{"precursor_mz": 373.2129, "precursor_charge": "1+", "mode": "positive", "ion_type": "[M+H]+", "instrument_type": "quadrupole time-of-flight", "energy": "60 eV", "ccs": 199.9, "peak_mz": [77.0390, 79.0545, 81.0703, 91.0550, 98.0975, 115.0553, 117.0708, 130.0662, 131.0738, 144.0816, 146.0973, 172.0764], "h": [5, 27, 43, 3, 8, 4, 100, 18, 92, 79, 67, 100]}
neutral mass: 372.2049
precursor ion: C21H29N2O4+
fragments: 172.0764 C11H10NO+; 146.0973 C10H12N+; 144.0816 C10H10N+; 131.0738 C9H9N+; 81.0703 C6H9+
formula: C21H28N2O4
groups: ester; amide; benzene ring; indole
name: ethyl 2-{[4-(4,5-dimethyl-1H-indole-2-amido)cyclohexyl]oxy}acetate
smiles: CCOC(=O)COC1CCC(NC(=O)c2cc3c(C)c(C)ccc3[nH]2)CC1
